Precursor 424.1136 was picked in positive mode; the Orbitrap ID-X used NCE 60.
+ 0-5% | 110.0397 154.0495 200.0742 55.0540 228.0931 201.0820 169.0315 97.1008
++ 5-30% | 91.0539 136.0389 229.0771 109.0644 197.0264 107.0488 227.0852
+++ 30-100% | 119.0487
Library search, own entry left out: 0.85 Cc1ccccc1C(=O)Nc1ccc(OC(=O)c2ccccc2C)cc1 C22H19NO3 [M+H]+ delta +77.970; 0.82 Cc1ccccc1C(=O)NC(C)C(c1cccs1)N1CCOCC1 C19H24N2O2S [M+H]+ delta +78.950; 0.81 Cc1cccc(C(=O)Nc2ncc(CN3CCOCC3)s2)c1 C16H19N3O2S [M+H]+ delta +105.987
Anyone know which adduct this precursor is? [M+H]+
Formula: C22H18FN3O3S
Give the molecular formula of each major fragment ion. 197.0264 C9H9O3S+, 119.0487 C8H7O+, 91.0539 C7H7+
Give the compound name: N-[4-(4-fluoro-1H-1,3-benzodiazol-2-yl)phenyl]-5-methanesulfonyl-2-methylbenzamide
Report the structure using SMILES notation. Cc1ccc(S(C)(=O)=O)cc1C(=O)Nc1ccc(-c2nc3c(F)cccc3[nH]2)cc1
